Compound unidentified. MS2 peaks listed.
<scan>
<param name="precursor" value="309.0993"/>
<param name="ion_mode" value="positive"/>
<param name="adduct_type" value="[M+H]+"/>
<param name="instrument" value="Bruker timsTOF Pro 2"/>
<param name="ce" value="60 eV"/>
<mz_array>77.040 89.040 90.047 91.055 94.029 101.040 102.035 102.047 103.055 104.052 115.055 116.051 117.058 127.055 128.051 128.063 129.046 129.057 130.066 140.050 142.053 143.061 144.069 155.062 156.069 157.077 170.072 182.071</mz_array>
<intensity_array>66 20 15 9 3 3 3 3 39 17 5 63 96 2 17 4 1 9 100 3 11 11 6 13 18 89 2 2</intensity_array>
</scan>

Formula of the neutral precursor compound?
C16H12N4O3
Predicted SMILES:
O=c1oc(-c2ccco2)nn1Cc1ccn(-c2ccccc2)n1
